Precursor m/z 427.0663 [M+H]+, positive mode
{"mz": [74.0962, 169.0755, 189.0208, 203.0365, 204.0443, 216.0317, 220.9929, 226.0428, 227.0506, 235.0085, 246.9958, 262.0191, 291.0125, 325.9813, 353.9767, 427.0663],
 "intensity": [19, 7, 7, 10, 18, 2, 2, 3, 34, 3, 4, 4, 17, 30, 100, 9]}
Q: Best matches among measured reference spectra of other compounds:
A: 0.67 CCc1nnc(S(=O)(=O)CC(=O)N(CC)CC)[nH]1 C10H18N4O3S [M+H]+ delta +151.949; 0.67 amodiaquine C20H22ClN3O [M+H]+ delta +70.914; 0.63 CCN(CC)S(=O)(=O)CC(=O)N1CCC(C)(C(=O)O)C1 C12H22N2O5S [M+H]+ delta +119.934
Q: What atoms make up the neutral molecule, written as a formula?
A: C17H19ClN4O3S2
Q: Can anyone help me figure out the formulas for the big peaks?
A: 353.9767 C13H9ClN3O3S2+, 325.9813 C12H9ClN3O2S2+, 74.0962 C4H12N+
Q: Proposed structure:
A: CCN(CC)C(=O)CSc1ncc2c(n1)-c1cc(Cl)ccc1N(C)S2(=O)=O
Q: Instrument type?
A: Orbitrap ID-X
Q: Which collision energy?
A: stepped or merged NCE 15/20/60
